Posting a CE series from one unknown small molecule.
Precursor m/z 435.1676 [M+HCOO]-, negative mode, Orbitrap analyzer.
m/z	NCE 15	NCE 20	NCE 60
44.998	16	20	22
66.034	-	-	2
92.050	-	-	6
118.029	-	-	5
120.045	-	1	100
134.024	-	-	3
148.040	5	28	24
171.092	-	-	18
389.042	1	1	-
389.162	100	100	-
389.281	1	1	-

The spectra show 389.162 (C22H21N4O3-) as the strongest signal at low energy, with 120.045 (C7H6NO-) taking its place at high energy.
Formula:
C22H22N4O3
Structure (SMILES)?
Cc1nn(CCNC(=O)Cn2c(=O)oc3ccccc32)c(C)c1-c1ccccc1
